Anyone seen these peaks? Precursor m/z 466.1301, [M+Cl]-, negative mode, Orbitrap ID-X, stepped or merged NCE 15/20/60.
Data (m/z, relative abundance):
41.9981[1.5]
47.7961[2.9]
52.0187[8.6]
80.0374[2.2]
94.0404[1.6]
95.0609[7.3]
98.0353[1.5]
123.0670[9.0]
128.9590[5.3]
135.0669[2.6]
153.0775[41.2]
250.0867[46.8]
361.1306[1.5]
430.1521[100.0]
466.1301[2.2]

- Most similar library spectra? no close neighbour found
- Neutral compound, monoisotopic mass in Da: 431.1594
- Which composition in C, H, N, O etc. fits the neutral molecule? C23H21N5O4
- Precursor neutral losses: ClH (hydrogen chloride) to 430.1521
- Groups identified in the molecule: ester, alcohol, methoxy, urea, benzene ring, alkyne
- What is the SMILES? COC(=O)c1cccc(C#Cc2cccc(NC(=O)N3CCn4nnc(CO)c4C3)c2)c1
